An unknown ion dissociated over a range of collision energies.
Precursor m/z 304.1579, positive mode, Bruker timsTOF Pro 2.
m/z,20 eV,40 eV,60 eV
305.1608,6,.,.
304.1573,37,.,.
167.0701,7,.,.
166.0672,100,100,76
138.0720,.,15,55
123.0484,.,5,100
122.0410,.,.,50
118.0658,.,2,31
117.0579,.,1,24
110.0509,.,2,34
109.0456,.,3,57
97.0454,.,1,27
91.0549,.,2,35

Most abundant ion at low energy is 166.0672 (C9H9FNO+); at high energy it is 123.0484 (C7H6FN+).
Note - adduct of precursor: [M+H]+
List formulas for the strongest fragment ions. 166.0672 C9H9FNO+; 138.0720 C8H9FN+; 123.0484 C7H6FN+; 122.0410 C7H5FN+; 109.0456 C7H6F+; 97.0454 C6H6F+
From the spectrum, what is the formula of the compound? C15H18FN5O
What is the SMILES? CN(C)c1ccc(C(=O)Nc2nnc(C3CC3)n2C)cc1F
